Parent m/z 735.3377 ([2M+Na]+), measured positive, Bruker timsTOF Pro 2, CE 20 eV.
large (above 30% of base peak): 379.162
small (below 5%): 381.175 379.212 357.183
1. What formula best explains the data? C20H24N2O4
